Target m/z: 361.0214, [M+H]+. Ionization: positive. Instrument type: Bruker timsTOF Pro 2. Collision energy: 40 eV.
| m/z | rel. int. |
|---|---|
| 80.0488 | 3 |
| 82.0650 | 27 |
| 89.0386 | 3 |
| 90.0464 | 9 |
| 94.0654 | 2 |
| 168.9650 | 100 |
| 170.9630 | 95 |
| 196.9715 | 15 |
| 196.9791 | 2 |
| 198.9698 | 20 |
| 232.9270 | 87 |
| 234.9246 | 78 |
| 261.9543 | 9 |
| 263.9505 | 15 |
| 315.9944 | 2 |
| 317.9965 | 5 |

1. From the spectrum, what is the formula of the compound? C13H17BrN2O3S
2. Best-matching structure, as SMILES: c1cc(S(=O)(=O)N2CCC(C(N)=O)CC2)cc(C)c1Br
3. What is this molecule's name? 1-(4-bromo-3-methylbenzenesulfonyl)piperidine-4-carboxamide
